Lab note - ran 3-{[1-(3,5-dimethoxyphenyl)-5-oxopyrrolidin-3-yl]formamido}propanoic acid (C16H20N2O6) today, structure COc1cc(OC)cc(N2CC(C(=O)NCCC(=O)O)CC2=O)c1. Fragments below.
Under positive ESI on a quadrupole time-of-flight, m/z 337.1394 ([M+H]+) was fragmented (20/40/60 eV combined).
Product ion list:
108.0455 27 C6H6NO+
109.0656 20 C7H9O+
122.0373 50 C7H6O2+
123.0686 21 C7H9NO+
136.0400 24 C7H6NO2+
138.0684 125 C8H10O2+
150.0558 24 C8H8NO2+
151.0634 50 C8H9NO2+
154.0507 23 C7H8NO3+
166.0872 999 C9H12NO2+
172.0612 42 C7H10NO4+
220.0976 28 C12H14NO3+
337.1399 306 C16H21N2O6+
